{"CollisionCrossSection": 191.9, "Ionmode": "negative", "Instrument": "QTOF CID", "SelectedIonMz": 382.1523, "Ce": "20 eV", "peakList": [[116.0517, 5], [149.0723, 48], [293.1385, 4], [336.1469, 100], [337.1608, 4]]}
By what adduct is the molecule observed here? [M+HCOO]-. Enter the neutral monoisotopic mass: 337.1539. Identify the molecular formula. C18H19N5O2. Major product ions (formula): 337.1608 C18H19N5O2-, 336.1469 C18H18N5O2-, 149.0723 C8H9N2O-, 116.0517 C8H6N-. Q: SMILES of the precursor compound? NC(=O)C(NC(=O)NCCc1cn2ccccc2n1)c1ccccc1.
